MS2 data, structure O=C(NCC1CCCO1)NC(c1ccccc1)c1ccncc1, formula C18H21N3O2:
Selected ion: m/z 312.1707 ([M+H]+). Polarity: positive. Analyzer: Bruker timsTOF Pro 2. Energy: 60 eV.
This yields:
79.054   0.08 = C6H7+
80.049   0.34 = C5H6N+
141.070   0.12
156.081   0.12
166.065   0.10 = C12H8N+
167.073   0.70 = C12H9N+
168.080   0.42 = C12H10N+
169.089   1.00 = C12H11N+
CCS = 179.8
